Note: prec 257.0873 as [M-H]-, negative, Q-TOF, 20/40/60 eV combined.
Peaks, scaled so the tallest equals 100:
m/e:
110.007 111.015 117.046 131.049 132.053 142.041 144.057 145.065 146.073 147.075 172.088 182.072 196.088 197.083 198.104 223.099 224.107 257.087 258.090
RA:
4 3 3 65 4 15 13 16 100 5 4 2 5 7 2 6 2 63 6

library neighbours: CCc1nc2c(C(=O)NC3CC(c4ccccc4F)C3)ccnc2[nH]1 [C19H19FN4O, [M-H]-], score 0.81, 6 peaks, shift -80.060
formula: C13H14N4S
fragments: 146.073 C8H8N3-, 145.065 C8H7N3-, 144.057 C8H6N3-, 142.041 C8H4N3-, 131.049 C7H5N3-, 111.015 C5H5NS-, 110.007 C5H4NS-
groups: benzene ring, imidazole, thiazole
smiles: Cc1ncsc1CN(C)c1nc2ccccc2[nH]1
